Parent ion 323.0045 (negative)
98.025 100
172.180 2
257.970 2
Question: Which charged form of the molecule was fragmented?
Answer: [M-H]-
Question: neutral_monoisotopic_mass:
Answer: 324.0110
Question: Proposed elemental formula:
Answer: C13H13BrN2O3
Question: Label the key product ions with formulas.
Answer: 98.025 C4H4NO2-
Question: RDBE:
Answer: 8
Question: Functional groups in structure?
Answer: amide; imide; benzene ring; aryl bromide
Question: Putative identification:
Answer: N-(4-bromo-3-methylphenyl)-2-(2,5-dioxopyrrolidin-1-yl)acetamide
Question: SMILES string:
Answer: O=C1CCC(=O)N1CC(=O)Nc1ccc(Br)c(C)c1
Question: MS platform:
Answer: Bruker timsTOF Pro 2
Question: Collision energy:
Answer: 60 eV
Question: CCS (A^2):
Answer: 167.8
